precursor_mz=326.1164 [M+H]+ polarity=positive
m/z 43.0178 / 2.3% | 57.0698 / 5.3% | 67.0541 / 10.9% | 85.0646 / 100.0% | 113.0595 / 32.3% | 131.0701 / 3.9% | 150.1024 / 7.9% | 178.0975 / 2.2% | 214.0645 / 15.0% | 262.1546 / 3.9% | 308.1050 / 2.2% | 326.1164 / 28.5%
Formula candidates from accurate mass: C14H19N3O4S (-1.5 ppm), C11H17F2N3O6 (+1.8 ppm), C20H14F3N (+4.0 ppm), C14H17ClFN5O (-4.4 ppm); 25 CHNOPSFCl formulas within 5 ppm
Proposed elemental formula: C14H19N3O4S
Predicted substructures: amide, aniline nitrogen, sulfonamide, benzene ring
SMILES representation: CN1c2ccc(NC(=O)C3CCOCC3)cc2N(C)S1(=O)=O
Instrument: Orbitrap ID-X
Which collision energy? NCE 20
